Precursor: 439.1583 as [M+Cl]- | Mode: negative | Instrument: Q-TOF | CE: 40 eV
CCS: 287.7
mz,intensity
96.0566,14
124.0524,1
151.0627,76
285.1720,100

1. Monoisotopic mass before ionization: 404.1882
2. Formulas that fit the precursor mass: C20H28N4O3S (+1.7 ppm), C17H26F6N2O2 (-2.3 ppm), C14H30F2N4O5S (-4.0 ppm), C22H29ClN2O3 (+5.5 ppm); 112 CHNOPSFCl formulas within 10 ppm
3. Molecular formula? C20H28N4O3S
4. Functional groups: amide; sulfone; secondary amine; benzene ring; pyrazole
5. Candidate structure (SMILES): Cc1cccc(C(C)(C)NCC(=O)Nc2cc(C)nn2C2CCS(=O)(=O)C2)c1
